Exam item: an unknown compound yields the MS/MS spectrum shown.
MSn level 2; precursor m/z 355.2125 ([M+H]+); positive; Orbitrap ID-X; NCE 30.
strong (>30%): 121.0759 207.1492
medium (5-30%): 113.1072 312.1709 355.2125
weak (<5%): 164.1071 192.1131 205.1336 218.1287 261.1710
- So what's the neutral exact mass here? 354.2056
- What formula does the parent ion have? C20H27N4O2+
- Propose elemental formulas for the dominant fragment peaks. 312.1709 C18H22N3O2+; 207.1492 C12H19N2O+; 205.1336 C12H17N2O+; 121.0759 C7H9N2+; 113.1072 C6H13N2+
- Calculated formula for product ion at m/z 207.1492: C12H19N2O+
- Proposed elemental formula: C20H26N4O2
- Structure, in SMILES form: O=C(C1CCc2[nH]ncc2C1)N1CCN(CCOc2ccccc2)CC1
